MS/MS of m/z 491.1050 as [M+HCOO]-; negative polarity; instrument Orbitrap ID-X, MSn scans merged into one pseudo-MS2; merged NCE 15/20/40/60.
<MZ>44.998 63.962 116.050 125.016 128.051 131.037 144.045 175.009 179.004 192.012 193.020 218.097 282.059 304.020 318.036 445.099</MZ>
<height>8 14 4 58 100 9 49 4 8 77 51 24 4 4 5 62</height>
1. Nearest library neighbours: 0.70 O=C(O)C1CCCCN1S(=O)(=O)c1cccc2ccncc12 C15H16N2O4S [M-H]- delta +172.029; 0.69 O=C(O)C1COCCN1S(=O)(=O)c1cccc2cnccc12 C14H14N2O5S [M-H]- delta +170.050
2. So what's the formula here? C22H23ClN2O4S
3. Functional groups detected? amide; sulfone; benzene ring; indole; aryl chloride
4. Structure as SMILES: c1ccc2c(c1)c(S(=O)(=O)Cc1ccccc1Cl)cn2CC(=O)NCC1CCCO1
